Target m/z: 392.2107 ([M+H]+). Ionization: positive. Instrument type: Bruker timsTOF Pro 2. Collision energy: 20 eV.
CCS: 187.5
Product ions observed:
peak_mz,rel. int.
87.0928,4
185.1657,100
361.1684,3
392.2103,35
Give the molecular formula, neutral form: C21H30ClN3O2. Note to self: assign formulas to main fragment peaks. 361.1684 C20H26ClN2O2+; 185.1657 C10H21N2O+; 87.0928 C4H11N2+. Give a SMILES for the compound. CN1CCN(C(=O)NCC2(c3ccc(Cl)cc3)CC2)CCC12CCOCC2.
